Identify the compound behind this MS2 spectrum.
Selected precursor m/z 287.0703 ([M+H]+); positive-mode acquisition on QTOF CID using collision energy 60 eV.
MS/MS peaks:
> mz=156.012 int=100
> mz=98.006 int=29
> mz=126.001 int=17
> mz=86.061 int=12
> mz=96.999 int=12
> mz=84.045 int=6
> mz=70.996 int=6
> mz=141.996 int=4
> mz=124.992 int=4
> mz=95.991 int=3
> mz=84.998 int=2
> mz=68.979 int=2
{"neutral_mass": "286.0623", "precursor_ion": "C11H15N2O5S+", "fragments": "156.012 C6H6NO2S+, 141.996 C5H4NO2S+, 126.001 C5H4NOS+, 98.006 C4H4NS+, 96.999 C4H3NS+, 86.061 C4H8NO+, 84.045 C4H6NO+", "formula": "C11H14N2O5S", "groups": "carboxylic acid; amide; methoxy; morpholine; thiazole", "smiles": "c1sc(COC)nc1C(=O)N1CCOCC1C(=O)O"}
